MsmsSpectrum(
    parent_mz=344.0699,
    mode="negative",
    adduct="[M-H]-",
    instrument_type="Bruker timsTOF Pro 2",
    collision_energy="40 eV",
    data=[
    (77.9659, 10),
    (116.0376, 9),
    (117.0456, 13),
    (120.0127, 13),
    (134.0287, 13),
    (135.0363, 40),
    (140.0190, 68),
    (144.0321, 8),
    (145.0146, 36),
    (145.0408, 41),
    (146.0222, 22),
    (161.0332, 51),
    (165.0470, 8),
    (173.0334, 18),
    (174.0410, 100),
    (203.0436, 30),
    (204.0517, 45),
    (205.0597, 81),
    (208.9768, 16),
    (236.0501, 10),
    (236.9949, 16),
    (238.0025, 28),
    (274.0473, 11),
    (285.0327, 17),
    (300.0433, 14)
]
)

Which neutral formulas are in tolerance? C11H15F4N3O3S (+0.4 ppm), C14H17FNO6P (-1.7 ppm), C22H10F3N (+1.9 ppm), C10H18Cl2F5N3 (-7.6 ppm), C19H14F3NS (-7.9 ppm); 93 CHNOPSFCl formulas within 10 ppm
From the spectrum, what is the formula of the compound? C11H15F4N3O3S
Can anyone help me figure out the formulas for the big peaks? 285.0327 C9H9F4N2O2S-, 238.0025 C7H5F3N2O2S-, 205.0597 C8H8F3N2O-, 203.0436 C8H6F3N2O-, 173.0334 C7H4F3N2-, 161.0332 C6H4F3N2-, 146.0222 C6H3F3N-, 140.0190 C3H7FNO2S-
Output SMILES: O=S(=O)(NCCCF)c1cnc(NCCO)c(C(F)(F)F)c1
